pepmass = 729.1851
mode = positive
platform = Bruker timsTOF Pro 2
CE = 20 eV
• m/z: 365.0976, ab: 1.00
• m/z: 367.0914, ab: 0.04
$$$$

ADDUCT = [2M+H]+
FORMULA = C17H17FN2O4S
